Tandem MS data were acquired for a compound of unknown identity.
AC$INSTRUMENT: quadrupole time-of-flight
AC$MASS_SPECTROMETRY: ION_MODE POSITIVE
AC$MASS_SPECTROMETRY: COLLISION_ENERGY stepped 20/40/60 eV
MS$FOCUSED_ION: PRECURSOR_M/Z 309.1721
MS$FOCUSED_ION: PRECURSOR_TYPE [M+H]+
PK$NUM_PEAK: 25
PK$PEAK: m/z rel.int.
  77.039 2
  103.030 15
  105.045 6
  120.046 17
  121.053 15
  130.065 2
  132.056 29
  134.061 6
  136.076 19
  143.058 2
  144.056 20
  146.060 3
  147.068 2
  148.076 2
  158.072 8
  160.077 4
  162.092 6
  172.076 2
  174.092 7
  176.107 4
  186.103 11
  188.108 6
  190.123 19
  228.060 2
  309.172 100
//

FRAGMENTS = 190.123 C12H16NO+; 144.056 C8H6N3+; 136.076 C8H10NO+; 132.056 C7H6N3+; 120.046 C7H6NO+
FORMULA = C18H20N4O
SMILES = COc1ccccc1N1CCC(CNc2cc(C#N)ccn2)C1
